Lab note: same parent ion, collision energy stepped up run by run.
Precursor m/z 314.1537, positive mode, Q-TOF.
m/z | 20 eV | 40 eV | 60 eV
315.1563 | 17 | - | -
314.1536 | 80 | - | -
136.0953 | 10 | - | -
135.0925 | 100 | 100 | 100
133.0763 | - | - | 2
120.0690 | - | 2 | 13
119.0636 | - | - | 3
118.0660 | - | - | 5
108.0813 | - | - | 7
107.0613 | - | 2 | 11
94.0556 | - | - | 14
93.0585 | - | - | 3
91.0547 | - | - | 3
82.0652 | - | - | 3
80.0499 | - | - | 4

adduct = [M+H]+
formula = C14H23N3O3S
smiles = O=S(=O)(CCC1CCCO1)NCc1cn2c(n1)CCCC2
name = N-({5H,6H,7H,8H-imidazo[1,2-a]pyridin-2-yl}methyl)-2-(oxolan-2-yl)ethane-1-sulfonamide
